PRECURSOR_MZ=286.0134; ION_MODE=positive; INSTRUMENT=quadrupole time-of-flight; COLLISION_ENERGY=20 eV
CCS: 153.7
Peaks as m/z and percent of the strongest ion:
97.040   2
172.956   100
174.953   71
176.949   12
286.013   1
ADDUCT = [M+H]+
FORMULA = C11H9Cl2N3O2
SMILES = CC(NC(=O)c1c(Cl)cccc1Cl)c1ncon1
